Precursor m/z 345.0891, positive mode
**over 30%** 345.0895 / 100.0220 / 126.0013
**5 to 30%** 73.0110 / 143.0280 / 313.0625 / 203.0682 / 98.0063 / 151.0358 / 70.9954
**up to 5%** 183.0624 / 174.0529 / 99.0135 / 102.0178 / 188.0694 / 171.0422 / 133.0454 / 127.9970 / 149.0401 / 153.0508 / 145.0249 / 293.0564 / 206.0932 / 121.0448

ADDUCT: [M+H]+
FORMULA: C15H15F3N2O2S
FRAGMENTS: 313.0625 C14H12F3N2OS+; 203.0682 C10H10F3O+; 174.0529 C8H7F3N+; 151.0358 C9H5F2+; 126.0013 C5H4NOS+; 100.0220 C4H6NS+; 99.0135 C4H5NS+; 98.0063 C4H4NS+
NEUTRAL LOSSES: CH4O (methanol) to 313.0625
RDBE: 8
GROUPS: amide; methoxy; benzene ring; thiazole; trifluoromethyl
SMILES: COCC(NC(=O)c1scnc1C)c1cccc(C(F)(F)F)c1
INSTRUMENT: Bruker timsTOF Pro 2
COLLISION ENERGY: stepped 20/40/60 eV
CCS: 181.6
